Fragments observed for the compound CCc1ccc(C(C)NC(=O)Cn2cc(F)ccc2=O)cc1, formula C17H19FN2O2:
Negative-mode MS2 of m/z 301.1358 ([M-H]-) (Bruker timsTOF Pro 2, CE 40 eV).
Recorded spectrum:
78.0350 = 55 = C5H4N-; 79.0191 = 5 = C5H3O-; 98.0170 = 23; 99.0252 = 16; 106.0299 = 100 = C6H4NO-; 112.0190 = 25; 126.0357 = 29 = C6H5FNO-
CCS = 177.0
